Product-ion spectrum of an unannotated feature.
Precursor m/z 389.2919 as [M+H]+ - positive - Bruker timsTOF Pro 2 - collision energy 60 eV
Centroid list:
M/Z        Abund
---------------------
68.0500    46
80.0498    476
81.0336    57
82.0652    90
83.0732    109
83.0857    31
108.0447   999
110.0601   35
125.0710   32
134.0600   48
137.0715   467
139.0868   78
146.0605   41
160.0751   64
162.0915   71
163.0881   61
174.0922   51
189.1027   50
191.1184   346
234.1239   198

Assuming [M+H]+, subtracting the adduct gives 389.2919 - 1.0073 = 388.2846 Da for the neutral.
Candidates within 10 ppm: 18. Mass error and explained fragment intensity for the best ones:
C15H36N10S +0.3 ppm, 30%
C19H37FN4O3 -0.9 ppm, 30%
C22H36N4O2 +2.1 ppm, 98%
C17H37ClN8 +4.3 ppm, 91%
C15H33FN10O +6.0 ppm, 80%
Going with C22H36N4O2 here - most fragments fit it, +2.1 ppm off, RDBE 7.
Working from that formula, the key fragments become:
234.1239 C12H16N3O2+, loss of C10H21N
191.1184 C11H15N2O+, loss of C11H22N2O
162.0915 C10H12NO+, loss of C12H25N3O
139.0868 C7H11N2O+, loss of C15H26N2O
137.0715 C7H9N2O+, loss of C15H28N2O
108.0447 C6H6NO+, loss of C16H31N3O
83.0732 C5H9N+, loss of C17H28N3O2
82.0652 C5H8N+, loss of C17H29N3O2
80.0498 C5H6N+, loss of C17H31N3O2
Everything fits CC(C)(C)Oc1cccc(CN2CCC(NC(=O)NC3CCCCC3)CC2)n1, a C22H36N4O2 molecule.
